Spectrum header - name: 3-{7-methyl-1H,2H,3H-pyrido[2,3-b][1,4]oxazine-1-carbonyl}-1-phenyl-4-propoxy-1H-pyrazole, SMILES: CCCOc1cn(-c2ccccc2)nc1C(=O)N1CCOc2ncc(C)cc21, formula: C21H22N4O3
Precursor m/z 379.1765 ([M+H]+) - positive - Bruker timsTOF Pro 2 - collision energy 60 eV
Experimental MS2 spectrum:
strong (>30%): 77.040 [C6H5+] 104.050 [C7H6N+] 187.051 [C10H7N2O2+]
medium (5-30%): 80.050 [C5H6N+] 106.066 [C7H8N+] 131.063 [C8H7N2+] 132.045 [C8H6NO+] 144.075 211.087 [C13H11N2O+]
weak (<5%): 93.058 [C6H7N+] 109.053 116.050 [C8H6N+] 117.056 118.066 [C8H8N+] 130.066 135.056 [C7H7N2O+] 143.061 [C9H7N2+] 149.072 [C8H9N2O+] 156.080 204.077
Collision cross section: 199.1
